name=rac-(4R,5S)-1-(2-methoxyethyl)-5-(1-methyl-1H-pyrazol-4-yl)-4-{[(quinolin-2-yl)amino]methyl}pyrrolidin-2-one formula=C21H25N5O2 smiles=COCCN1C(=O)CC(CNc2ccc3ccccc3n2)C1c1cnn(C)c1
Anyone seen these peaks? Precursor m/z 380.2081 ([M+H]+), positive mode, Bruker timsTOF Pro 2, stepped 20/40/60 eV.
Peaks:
TALL (30-100%)	128.050 [C9H6N+], 157.077 [C10H9N2+], 380.208 [C21H26N5O2+]
MEDIUM (5-30%)	95.061 [C5H7N2+], 121.076 [C7H9N2+], 154.087 [C8H12NO2+], 305.140 [C18H17N4O+]
SHORT (0-5%)	204.113 [C11H14N3O+]
CCS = 191.2
